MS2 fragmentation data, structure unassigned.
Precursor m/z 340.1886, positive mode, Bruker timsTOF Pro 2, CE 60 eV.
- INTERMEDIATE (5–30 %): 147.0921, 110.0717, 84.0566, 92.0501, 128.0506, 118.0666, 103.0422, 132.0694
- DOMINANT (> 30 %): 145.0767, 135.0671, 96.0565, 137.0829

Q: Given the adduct [M+H]+, what is the neutral mass? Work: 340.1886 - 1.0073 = 339.1813 Da.
Even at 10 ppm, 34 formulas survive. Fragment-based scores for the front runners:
C17H21N7O +1.7 ppm, 100%
C14H22FN7O2 -1.7 ppm, 100%
C15H26N5O2P -3.2 ppm, 100%
C16H25N3O5 +5.6 ppm, 96%
C14H25N7OS -8.3 ppm, 100%
Tied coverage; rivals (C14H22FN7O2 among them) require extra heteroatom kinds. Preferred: C17H21N7O, +1.7 ppm, RDBE 11.
Fragment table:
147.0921 C9H11N2+, loss of C8H11N5O
145.0767 C9H9N2+, loss of C8H13N5O
137.0829 C6H9N4+, loss of C11H13N3O
135.0671 C6H7N4+, loss of C11H15N3O
110.0717 C5H8N3+, loss of C12H14N4O
96.0565 C4H6N3+, loss of C13H16N4O
84.0566 C3H6N3+, loss of C14H16N4O
Fragment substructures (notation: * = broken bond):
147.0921 *Cc1nc2ccccc2n1C
145.0767 *Cc1nc2ccccc2n1C
137.0829 *C1Cn2c(C)nnc2CN1*
135.0671 *C1Cn2c(C)nnc2CN1*
Verdict: CNC(=O)C1Cn2c(C)nnc2CN1Cc1nc2ccccc2n1C (formula C17H21N7O).
